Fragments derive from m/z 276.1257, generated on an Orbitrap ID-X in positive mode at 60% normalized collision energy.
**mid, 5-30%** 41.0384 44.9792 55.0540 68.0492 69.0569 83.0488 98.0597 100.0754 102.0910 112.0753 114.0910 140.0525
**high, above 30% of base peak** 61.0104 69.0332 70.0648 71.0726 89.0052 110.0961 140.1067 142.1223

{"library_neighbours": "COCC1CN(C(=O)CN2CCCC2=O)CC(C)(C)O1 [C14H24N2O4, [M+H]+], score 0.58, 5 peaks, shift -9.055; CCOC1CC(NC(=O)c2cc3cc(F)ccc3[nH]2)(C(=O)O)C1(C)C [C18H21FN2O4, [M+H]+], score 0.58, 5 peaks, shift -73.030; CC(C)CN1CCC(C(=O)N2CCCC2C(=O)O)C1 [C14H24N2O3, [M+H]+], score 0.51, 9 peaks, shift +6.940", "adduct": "[M+H]+", "formula": "C12H21NO4S", "smiles": "COC1CCN(C(=O)C(C)(C)S(=O)(=O)C2CC2)C1"}
